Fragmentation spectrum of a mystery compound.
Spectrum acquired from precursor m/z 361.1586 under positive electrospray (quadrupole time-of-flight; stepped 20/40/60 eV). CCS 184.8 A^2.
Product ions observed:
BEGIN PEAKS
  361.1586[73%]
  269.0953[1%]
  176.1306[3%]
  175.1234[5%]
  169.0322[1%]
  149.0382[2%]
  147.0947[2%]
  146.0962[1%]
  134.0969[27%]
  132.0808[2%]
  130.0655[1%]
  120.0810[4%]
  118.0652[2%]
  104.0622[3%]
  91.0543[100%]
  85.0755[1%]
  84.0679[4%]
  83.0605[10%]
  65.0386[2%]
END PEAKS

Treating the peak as [M+H]+ leaves a neutral of 361.1586 - 1.0073 = 360.1513 Da.
Accurate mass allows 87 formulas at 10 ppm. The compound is C19H24N2O3S (+1.6 ppm, 9 rings plus double bonds).
Peak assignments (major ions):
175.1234 C11H15N2+, loss of C8H10O3S
134.0969 C9H12N+, loss of C10H13NO3S
91.0543 C7H7+, loss of C12H18N2O3S; benzyl/tropylium
84.0679 C4H8N2+, loss of C15H17O3S
83.0605 C4H7N2+, loss of C15H18O3S
Fragment-to-structure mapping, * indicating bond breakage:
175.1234 *N1CCN(Cc2ccccc2)CC1
91.0543 *Cc1ccccc1
84.0679 *N1CCN(*)CC1
83.0605 *N1CCN(*)CC1
This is 1-benzyl-4-(2-methoxy-5-methylbenzenesulfonyl)piperazine (C19H24N2O3S): c1cc(C)cc(S(=O)(=O)N2CCN(Cc3ccccc3)CC2)c1OC
